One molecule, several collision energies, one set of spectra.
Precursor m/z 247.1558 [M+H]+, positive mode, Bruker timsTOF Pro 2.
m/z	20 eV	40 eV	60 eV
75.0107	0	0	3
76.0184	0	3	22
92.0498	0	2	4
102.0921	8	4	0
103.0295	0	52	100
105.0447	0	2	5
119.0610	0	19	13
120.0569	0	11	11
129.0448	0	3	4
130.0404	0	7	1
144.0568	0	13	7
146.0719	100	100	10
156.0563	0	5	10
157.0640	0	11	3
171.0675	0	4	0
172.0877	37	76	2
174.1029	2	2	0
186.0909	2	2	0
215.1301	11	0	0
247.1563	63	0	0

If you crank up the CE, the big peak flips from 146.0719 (C8H8N3+) to 103.0295 (C6H3N2+).
Formula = C13H18N4O
Smiles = c1(C#N)ccc(N2CCN(CCOC)CC2)nc1
